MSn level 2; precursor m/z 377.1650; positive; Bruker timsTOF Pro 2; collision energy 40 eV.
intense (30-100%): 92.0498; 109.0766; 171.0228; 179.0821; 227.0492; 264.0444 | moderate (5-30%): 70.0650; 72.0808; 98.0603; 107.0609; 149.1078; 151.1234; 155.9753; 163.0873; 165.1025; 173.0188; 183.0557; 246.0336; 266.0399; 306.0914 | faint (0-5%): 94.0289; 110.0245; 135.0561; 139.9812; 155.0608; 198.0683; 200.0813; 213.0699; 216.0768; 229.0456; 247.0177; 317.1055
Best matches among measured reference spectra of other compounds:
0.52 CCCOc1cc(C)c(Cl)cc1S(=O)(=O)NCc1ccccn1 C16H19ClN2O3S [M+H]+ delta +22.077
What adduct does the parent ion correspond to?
[M+H]+
Molecule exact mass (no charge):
376.1569
Candidate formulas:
C15H25FN4O4S (-0.9 ppm), C18H24N4O3S (+2.2 ppm), C14H23F2N6O2P (-2.9 ppm), C14H20N10OS (+9.3 ppm), C17H29ClF4S (-9.9 ppm); 98 CHNOPSFCl formulas within 10 ppm
Candidate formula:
C18H24N4O3S
Formula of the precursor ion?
C18H25N4O3S+
SMILES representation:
c1(C(=O)N2CCCC2)cc(S(=O)(=O)N(Cc2ccccn2)C(C)C)c[nH]1
